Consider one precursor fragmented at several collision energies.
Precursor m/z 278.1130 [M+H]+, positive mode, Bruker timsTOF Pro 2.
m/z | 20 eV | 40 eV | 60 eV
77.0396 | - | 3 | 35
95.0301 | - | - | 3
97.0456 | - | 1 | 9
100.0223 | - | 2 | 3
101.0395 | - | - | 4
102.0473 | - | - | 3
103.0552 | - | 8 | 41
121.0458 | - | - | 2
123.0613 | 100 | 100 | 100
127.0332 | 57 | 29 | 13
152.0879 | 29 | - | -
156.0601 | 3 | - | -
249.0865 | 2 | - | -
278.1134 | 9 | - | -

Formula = C14H16FN3S
Smiles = Cc1ccc(CNCc2nnc(C3CC3)s2)cc1F
Name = [(5-cyclopropyl-1,3,4-thiadiazol-2-yl)methyl][(3-fluoro-4-methylphenyl)methyl]amine
